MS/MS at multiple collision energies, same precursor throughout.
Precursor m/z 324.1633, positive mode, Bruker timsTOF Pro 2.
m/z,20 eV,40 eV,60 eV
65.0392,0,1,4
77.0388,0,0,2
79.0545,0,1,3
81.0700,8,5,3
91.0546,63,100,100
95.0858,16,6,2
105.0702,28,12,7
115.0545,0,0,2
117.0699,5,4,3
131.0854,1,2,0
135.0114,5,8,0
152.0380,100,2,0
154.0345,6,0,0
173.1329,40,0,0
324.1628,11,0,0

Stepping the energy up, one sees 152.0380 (C4H10NO3S+) lose its lead to 91.0546 (C7H7+).
{"adduct": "[M+H]+", "fragments": "173.1329 C13H17+, 152.0380 C4H10NO3S+, 105.0702 C8H9+, 95.0858 C7H11+, 91.0546 C7H7+", "formula": "C17H25NO3S", "smiles": "C(C)(C(=O)NC1CCCCC1Cc1ccccc1)S(C)(=O)=O"}
